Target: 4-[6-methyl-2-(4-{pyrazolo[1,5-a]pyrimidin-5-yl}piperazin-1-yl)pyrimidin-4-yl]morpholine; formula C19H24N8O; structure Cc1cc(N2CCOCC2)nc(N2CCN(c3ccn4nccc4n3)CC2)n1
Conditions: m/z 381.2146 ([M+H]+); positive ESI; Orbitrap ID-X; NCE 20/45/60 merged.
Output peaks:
- big peaks (30-100%): 381.214 221.140 161.082
- mid-size peaks (5-30%): 247.155 187.098
- small peaks (0-5%): 134.071 177.113
